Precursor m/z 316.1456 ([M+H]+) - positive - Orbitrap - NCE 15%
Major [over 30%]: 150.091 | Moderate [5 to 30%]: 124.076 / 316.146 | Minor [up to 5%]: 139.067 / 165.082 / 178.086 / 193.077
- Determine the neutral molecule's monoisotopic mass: 315.1383
- Candidate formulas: C11H26ClN3O3S (-0.1 ppm), C17H18FN3O2 (+0.1 ppm), C12H19ClFN7 (+2.8 ppm), C10H15F2N9O (+5.0 ppm); 19 CHNOPSFCl formulas within 5 ppm
- Proposed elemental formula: C17H18FN3O2
- What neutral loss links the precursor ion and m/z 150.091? C8H7FN2O
- Annotation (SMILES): c1cccc(OC)c1NC(C)C(=O)NN=Cc1ccc(F)cc1
